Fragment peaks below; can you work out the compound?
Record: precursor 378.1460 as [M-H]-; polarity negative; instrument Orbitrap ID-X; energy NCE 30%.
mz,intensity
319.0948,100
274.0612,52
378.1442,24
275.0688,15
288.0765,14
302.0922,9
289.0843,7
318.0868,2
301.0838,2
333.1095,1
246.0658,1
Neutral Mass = 379.1532
Precursor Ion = C21H20N3O4-
Fragments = 302.0922 C18H12N3O2-, 288.0765 C17H10N3O2-, 274.0612 C16H8N3O2-
Formula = C21H21N3O4
Rdbe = 13
Class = Benzodiazines
Groups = alcohol, methoxy, aniline nitrogen, benzene ring, pyrimidine, alkyne
Smiles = C#Cc1cccc(Nc2ncnc3cc(OCCOC)c(OCCO)cc23)c1
